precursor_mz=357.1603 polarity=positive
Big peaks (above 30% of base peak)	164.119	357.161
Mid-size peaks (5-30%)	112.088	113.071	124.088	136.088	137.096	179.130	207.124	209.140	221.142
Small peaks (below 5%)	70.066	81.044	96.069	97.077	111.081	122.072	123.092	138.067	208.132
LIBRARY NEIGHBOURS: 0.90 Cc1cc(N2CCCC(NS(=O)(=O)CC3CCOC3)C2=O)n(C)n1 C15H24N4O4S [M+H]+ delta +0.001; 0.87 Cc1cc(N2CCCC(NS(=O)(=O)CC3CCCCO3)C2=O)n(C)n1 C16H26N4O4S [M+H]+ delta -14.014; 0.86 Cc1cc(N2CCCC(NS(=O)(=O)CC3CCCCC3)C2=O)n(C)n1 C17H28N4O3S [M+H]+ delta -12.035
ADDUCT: [M+H]+
CANDIDATE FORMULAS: C12H25FN4O5S (+0.2 ppm), C15H22ClFN6O (+0.7 ppm), C11H23F2N6O3P (-2.0 ppm), C15H24N4O4S (+3.4 ppm); 68 CHNOPSFCl formulas within 10 ppm
FORMULA: C15H24N4O4S
SMILES: Cc1cc(N2CCCC(NS(=O)(=O)C3CCOCC3)C2=O)n(C)n1
INSTRUMENT: Bruker timsTOF Pro 2
COLLISION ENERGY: 20/40/60 eV combined
CCS: 184.1
